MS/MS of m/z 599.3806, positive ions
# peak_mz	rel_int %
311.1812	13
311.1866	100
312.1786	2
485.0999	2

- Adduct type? [2M+Na]+
- Monoisotopic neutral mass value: 288.1950
- Write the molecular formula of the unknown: C16H24N4O
- Instrument: Bruker timsTOF Pro 2
- Which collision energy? 40 eV
- Collision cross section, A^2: 258.6
